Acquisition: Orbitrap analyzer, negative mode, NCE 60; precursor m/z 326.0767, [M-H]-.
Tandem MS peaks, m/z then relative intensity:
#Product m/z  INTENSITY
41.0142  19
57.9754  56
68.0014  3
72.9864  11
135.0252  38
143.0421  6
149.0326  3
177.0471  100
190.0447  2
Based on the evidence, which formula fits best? C17H14FN3OS
Compound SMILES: Cc1ccccc1-c1nnc(NC(=O)Cc2ccc(F)cc2)s1
